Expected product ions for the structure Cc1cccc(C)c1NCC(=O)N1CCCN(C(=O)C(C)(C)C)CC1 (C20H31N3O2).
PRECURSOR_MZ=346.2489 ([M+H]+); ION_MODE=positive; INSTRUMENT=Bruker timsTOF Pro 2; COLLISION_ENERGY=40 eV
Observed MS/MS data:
Tall (over 30%): [134.097]
Medium (5 to 30%): [105.071,185.166,246.150]
Short (up to 5%): [101.108,121.089,142.124]
